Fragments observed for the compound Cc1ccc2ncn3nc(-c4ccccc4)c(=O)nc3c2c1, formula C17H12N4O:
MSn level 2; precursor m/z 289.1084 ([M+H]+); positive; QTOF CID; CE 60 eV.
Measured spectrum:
High (over 30%): 89.039, 116.050, 143.061
Mid (5 to 30%): 77.039, 104.050
Low (up to 5%): 131.061, 90.034, 103.054
Collision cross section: 163.6
